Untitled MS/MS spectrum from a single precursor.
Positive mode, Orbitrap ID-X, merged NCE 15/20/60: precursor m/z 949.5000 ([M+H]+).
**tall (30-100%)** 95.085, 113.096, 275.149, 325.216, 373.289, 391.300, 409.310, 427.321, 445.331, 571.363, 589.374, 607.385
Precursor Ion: C46H77O20+
Fragments: 571.363 C34H51O7+, 427.321 C28H43O3+, 409.310 C28H41O2+, 113.096 C7H13O+, 95.085 C7H11+
Formula: C46H76O20
Class: Lipids and lipid-like molecules > Steroids and steroid derivatives > Steroidal glycosides
Smiles: CC(C)=C(C)CC(O)C(C)C1CCC2C3C4OC4C4(O)CC(OC5OC(CO)C(OC6OC(CO)C(OC7OC(CO)C(O)C(O)C7O)C(O)C6O)C(O)C5O)CC(O)C4(C)C3CCC12C
